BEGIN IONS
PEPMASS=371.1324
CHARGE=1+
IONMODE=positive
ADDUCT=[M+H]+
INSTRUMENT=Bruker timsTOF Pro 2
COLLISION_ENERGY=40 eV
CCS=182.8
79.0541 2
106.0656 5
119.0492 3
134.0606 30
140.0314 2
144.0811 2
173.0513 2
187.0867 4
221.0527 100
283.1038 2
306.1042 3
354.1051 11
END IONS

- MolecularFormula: C19H16F2N4O2
- Structural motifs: amide; benzene ring; pyrazole; aryl fluoride
- Predicted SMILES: Cc1cn(-c2c(F)cccc2F)nc1C(=O)NCc1cccc(C(N)=O)c1
